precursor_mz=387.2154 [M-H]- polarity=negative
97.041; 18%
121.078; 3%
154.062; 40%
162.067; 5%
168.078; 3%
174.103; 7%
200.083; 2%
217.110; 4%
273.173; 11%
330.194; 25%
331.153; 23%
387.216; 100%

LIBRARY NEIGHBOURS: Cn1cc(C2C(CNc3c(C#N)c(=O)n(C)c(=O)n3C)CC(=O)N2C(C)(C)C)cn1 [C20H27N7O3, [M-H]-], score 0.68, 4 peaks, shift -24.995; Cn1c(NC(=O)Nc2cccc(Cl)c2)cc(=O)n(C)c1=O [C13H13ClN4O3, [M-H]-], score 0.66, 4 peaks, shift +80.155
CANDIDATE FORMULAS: C19H28N6O3 (+1.0 ppm), C12H33N6O6P (+7.1 ppm), C11H29FN8O6 (+8.4 ppm), C20H33FO6 (-8.9 ppm); 62 CHNOPSFCl formulas within 10 ppm
FORMULA: C19H28N6O3
FRAGMENTS: 331.153 C15H19N6O3-; 330.194 C17H24N5O2-; 174.103 C10H12N3-; 168.078 C7H10N3O2-; 162.067 C8H8N3O-; 154.062 C6H8N3O2-; 97.041 C4H5N2O-
SMILES: Cn1cc(C2C(CNc3cc(=O)n(C)c(=O)n3C)CC(=O)N2C(C)(C)C)cn1
INSTRUMENT: Bruker timsTOF Pro 2
COLLISION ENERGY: 40 eV
CCS: 196.5
